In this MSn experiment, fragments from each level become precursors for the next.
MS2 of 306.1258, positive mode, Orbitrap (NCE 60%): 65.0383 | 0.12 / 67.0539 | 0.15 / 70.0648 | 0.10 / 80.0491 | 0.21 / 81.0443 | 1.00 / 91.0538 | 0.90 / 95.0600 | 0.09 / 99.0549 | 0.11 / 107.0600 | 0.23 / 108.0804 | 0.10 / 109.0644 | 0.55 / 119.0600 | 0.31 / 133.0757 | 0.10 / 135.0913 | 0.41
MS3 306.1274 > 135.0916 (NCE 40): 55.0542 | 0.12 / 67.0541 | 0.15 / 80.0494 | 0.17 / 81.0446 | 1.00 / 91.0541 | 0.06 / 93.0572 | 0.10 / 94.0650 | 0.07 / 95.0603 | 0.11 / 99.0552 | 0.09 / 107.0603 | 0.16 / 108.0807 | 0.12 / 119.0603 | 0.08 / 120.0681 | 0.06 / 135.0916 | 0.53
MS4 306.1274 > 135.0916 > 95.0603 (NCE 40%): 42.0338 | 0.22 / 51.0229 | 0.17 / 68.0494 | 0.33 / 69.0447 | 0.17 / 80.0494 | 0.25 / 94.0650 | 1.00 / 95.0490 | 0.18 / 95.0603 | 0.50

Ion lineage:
C15H20N3O2S+ -(C7H9NO2S)-> C8H11N2+ -(C3H4)-> C5H7N2+
ADDUCT	[M+H]+
FORMULA	C15H19N3O2S
SMILES	Cc1cccc(S(=O)(=O)N2CCCCC2c2ccn[nH]2)c1
